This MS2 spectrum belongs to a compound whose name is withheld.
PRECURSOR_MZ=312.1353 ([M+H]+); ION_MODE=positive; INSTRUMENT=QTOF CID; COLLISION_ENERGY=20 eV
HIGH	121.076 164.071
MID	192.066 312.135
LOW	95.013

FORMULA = C17H17N3O3
GROUPS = amide; pyridine; pyrrolidine; furan
SMILES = O=C(C1CCCN1C(=O)c1ccco1)N1CCc2cnccc21
